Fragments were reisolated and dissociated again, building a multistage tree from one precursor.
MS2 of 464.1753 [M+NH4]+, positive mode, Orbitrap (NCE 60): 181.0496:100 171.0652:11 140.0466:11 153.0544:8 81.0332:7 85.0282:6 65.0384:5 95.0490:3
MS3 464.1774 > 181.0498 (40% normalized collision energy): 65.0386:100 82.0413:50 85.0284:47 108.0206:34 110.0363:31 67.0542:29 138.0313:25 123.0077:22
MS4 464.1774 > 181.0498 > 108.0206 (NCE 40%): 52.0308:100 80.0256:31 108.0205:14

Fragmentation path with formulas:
C19H30NO12+ -(C10H21NO8)-> C9H9O4+ -(C3H5O2)-> C6H4O2+
Candidate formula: C19H26O12. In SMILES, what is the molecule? COc1cc(C(=O)OCC2OC(OC(C)(C)C(=O)O)C(O)C(O)C2O)cc(OC)c1O.
